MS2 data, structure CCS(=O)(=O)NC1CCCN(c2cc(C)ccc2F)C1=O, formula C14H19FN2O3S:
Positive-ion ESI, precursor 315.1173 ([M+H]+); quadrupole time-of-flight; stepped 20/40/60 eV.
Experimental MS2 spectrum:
  MZ=70.0652|INT=0.25 [C4H8N+]
  MZ=109.0452|INT=0.07 [C7H6F+]
  MZ=118.0327|INT=0.06 [C4H8NOS+]
  MZ=125.0643|INT=0.02
  MZ=136.0563|INT=0.22 [C8H7FN+]
  MZ=138.0715|INT=0.06 [C8H9FN+]
  MZ=148.0571|INT=0.03 [C9H7FN+]
  MZ=162.0615|INT=0.11
  MZ=176.0869|INT=0.05 [C11H11FN+]
  MZ=177.0938|INT=0.03
  MZ=178.1035|INT=1.00 [C11H13FN+]
  MZ=193.1146|INT=0.22 [C11H14FN2+]
  MZ=205.1147|INT=0.17 [C12H14FN2+]
  MZ=206.0989|INT=0.02
  MZ=221.1090|INT=0.25 [C12H14FN2O+]
  MZ=223.1253|INT=0.22 [C12H19N2S+]
  MZ=269.0763|INT=0.14 [C12H14FN2O2S+]
  MZ=297.1071|INT=0.08 [C14H18FN2O2S+]
  MZ=315.1183|INT=0.75 [C14H20FN2O3S+]
Collision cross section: 168.6
